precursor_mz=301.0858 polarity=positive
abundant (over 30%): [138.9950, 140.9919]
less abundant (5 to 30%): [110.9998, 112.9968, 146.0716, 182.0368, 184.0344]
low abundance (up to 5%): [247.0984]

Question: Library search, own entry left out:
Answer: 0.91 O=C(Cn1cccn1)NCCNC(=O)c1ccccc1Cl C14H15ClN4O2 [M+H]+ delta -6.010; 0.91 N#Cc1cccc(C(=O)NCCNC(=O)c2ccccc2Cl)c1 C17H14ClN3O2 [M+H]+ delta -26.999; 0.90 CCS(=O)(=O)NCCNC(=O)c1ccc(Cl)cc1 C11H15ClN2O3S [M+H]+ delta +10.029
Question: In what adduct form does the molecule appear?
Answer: [M+H]+
Question: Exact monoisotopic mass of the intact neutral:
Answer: 300.0778
Question: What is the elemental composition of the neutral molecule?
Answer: C15H13ClN4O
Question: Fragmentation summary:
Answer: 146.0716 C8H8N3+, 138.9950 C7H4ClO+, 110.9998 C6H4Cl+
Question: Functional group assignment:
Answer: amide, nitrile, benzene ring, pyridine, aryl chloride
Question: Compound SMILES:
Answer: N#Cc1ccc(NCCNC(=O)c2ccccc2Cl)nc1
Question: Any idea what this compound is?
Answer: 2-chloro-N-{2-[(5-cyanopyridin-2-yl)amino]ethyl}benzamide
Question: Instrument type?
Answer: Bruker timsTOF Pro 2
Question: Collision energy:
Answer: 40 eV
Question: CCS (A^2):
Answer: 172.3
